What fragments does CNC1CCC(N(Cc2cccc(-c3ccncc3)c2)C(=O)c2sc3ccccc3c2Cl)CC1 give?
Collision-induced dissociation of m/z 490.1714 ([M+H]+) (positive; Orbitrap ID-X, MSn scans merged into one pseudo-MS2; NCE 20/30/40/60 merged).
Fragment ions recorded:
# weak (<5%)
72.9840 79.0542 [C6H7+] 88.0308 [C7H4+] 92.9794 140.0621 141.0699 169.0887 [C12H11N+]
# medium (5-30%)
81.0699 [C6H9+] 112.1120 [C7H14N+] 115.0542 132.0029 [C8H4S+] 139.0543 [C11H7+] 166.0653 [C12H8N+] 379.0668 [C21H16ClN2OS+] 459.1292 [C27H24ClN2OS+]
# strong (>30%)
122.9996 166.9719 [C8H4ClS+] 167.0731 [C12H9N+] 168.0809 [C12H10N+] 194.9667 [C9H4ClOS+]
